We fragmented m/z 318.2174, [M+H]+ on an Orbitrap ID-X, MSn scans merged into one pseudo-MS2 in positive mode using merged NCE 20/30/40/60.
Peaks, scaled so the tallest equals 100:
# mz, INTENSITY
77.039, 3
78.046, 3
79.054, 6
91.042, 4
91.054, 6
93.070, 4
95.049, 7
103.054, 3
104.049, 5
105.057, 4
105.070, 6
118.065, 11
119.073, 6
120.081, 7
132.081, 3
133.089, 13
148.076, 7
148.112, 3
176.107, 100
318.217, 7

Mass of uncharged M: 317.2103. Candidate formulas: C8H25F2N9O2 (+0.6 ppm), C18H27N3O2 (-0.6 ppm), C11H27N9S (-2.8 ppm), C15H28FN3O3 (-4.2 ppm); 7 CHNOPSFCl formulas within 5 ppm. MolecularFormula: C18H27N3O2. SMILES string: CCN(CC)c1ccc(C(=O)N2CCN3CCOCC3C2)cc1.
